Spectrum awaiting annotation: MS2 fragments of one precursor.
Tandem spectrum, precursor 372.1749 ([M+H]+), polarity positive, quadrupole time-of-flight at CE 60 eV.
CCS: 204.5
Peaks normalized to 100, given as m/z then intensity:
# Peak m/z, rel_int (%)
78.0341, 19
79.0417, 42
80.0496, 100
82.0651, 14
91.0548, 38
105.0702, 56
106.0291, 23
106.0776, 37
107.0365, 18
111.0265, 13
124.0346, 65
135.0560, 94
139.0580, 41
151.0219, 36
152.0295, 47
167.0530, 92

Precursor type [M+H]+; M(neutral) = 372.1749 - 1.0073 = 371.1676 Da.
formula_candidates=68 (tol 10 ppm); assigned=C20H25N3O2S; error=+2.4 ppm; rdbe=10
Candidate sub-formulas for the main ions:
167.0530 C9H11OS+, loss of C11H15N3O
135.0560 C7H7N2O+, loss of C13H19NOS
124.0346 C7H8S+, loss of C13H18N3O2
80.0496 C5H6N+, loss of C15H20N2O2S
79.0417 C5H5N+, loss of C15H21N2O2S
Substructures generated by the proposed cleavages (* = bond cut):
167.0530 *C(=O)c1ccc(C(C)(C)C)s1
80.0496 *c1ccncc1
79.0417 *c1ccncc1
It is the C20H25N3O2S compound drawn as CC(C)(C)c1ccc(C(=O)NC2CCN(C(=O)c3ccncc3)CC2)s1.
